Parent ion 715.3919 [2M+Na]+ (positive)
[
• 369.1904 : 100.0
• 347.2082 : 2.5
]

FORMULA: C18H26N4O3
PRECURSOR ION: C36H52N8NaO6+
INSTRUMENT: Bruker timsTOF Pro 2
COLLISION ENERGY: 20/40/60 eV combined
CCS: 265.3
